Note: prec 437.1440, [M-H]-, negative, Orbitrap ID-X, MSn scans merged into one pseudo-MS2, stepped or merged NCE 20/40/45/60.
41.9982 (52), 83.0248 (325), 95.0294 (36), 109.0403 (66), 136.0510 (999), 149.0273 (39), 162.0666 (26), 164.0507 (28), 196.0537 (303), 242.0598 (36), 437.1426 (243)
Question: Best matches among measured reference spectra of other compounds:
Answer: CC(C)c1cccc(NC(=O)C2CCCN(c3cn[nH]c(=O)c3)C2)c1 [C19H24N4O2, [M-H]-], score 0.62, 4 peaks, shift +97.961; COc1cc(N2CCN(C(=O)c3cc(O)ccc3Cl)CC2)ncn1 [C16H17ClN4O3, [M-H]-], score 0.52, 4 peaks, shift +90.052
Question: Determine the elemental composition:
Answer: C23H23FN4O2S
Question: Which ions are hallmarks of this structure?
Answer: 41.9982 = cyanate
Question: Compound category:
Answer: Benzoic acids and derivatives
Question: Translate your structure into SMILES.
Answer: CC(NC(=O)c1ccc(Oc2nccnc2N2CCSCC2)cc1)c1ccc(F)cc1
